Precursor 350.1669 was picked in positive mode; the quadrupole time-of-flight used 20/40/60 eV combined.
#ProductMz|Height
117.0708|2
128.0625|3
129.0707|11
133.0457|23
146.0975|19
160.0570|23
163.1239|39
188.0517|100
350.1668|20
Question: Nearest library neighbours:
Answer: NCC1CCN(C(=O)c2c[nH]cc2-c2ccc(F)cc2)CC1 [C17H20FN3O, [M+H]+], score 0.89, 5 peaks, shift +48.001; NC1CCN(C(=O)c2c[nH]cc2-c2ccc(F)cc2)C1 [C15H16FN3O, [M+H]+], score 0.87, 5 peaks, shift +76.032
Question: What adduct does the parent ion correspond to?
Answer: [M+H]+
Question: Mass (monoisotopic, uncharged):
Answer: 349.1590
Question: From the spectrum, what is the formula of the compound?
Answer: C21H20FN3O
Question: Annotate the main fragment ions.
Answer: 188.0517 C11H7FNO+, 160.0570 C10H7FN+
Question: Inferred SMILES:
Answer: NC1CN(C(=O)c2c[nH]cc2-c2ccc(F)cc2)CC1c1ccccc1
